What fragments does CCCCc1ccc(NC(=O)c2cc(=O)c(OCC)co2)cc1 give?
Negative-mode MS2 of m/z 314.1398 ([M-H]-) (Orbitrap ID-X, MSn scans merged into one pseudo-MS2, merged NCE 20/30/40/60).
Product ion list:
# >30%
41.9982; 82.0056; 110.0004; 118.0294; 139.0390
# 5-30%
44.9979; 63.9951; 65.0030; 68.9979; 146.0239; 314.1384
